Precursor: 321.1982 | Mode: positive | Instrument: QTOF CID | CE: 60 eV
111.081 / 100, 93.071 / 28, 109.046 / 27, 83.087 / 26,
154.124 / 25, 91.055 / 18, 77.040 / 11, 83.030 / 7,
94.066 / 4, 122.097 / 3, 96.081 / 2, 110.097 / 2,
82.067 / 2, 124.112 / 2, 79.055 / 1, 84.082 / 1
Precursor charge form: [M+H]+
Which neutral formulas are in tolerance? C20H29ClO (+0.7 ppm), C18H25FN2O2 (+2.9 ppm), C13H25F5N2O (+6.9 ppm); 21 CHNOPSFCl formulas within 10 ppm
Anyone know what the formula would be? C18H25FN2O2
Q: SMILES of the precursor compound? CN(Cc1ccc(F)cc1)C(=O)CN1CCC2(CCCOC2)C1
